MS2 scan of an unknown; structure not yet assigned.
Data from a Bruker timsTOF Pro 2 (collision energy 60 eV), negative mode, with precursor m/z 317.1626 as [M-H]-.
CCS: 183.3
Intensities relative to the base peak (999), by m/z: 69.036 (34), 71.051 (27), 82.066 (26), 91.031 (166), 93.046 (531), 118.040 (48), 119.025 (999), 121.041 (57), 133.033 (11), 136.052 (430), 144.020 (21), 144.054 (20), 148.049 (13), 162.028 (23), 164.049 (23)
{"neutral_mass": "318.1692", "formula": "C16H22N4O3", "groups": "amide, urea, pyridine, piperidine", "smiles": "NC(=O)c1ccc(NC(=O)N2CCCC(OCC3CC3)C2)cn1"}
